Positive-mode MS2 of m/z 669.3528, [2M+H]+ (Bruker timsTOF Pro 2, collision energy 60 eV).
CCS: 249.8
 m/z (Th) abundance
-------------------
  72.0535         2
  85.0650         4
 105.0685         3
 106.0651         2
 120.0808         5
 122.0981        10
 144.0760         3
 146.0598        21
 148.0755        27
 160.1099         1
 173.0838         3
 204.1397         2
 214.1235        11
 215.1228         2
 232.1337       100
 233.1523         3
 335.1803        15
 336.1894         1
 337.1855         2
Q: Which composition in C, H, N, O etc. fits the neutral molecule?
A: C18H26N2O2S
Q: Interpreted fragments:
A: 232.1337 C14H18NO2+; 214.1235 C14H16NO+; 148.0755 C9H10NO+; 146.0598 C9H8NO+; 120.0808 C8H10N+; 105.0685 C8H9+; 85.0650 C5H9O+
Q: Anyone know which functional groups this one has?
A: amide, tertiary amine, thioether, benzene ring
Q: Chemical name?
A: N-{2-methyl-5-[(thiomorpholin-4-yl)methyl]phenyl}-2-(oxolan-2-yl)acetamide
Q: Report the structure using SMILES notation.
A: Cc1ccc(CN2CCSCC2)cc1NC(=O)CC1CCCO1
